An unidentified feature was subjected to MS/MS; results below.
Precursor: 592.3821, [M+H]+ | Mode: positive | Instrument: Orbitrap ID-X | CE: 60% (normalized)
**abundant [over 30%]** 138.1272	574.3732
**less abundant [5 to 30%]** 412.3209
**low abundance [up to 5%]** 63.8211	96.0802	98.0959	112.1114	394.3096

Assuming [M+H]+, subtracting the adduct gives 592.3821 - 1.0073 = 591.3748 Da for the neutral.
Q: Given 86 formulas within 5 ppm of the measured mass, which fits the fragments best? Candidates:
C29H49N7O6 +0.7 ppm, 44%
C32H48F3N5O2 -2.0 ppm, 99%
C26H56ClF2N5O3S -2.1 ppm, 58%
C27H54N5O7P -2.1 ppm, 93%
C33H53NO8 -3.9 ppm, 99%
Rather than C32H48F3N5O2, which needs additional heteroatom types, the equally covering C33H53NO8 is selected (-3.9 ppm, RDBE 8).
Annotated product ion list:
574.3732 C33H52NO7+, loss of water (H2O)
412.3209 C27H42NO2+, loss of a hexose (C6H12O6)
138.1272 C9H16N+, loss of C24H38O8
Parts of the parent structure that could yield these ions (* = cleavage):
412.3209 *C1CCC2(C)C(C1)C(=O)CC1C3CCC4C(CN5CC(C)CCC5C4(C)O)C3CC12
Thus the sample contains Imperialine 3-beta-D-glucoside (C33H53NO8), drawn as CC1CCC2N(C1)CC1C3CC4C(CC(=O)C5CC(OC6OC(CO)C(O)C(O)C6O)CCC54C)C3CCC1C2(C)O.
What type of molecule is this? Lipids and lipid-like molecules / Steroids and steroid derivatives
Family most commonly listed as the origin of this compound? Liliaceae
